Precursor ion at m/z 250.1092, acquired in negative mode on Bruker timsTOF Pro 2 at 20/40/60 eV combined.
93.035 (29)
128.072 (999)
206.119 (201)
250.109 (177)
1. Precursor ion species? [M-H]-
2. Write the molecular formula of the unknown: C13H17NO4
3. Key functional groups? carboxylic acid; amide; piperidine; furan
4. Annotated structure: O=C(O)C1CCCCN1C(=O)CCc1ccco1
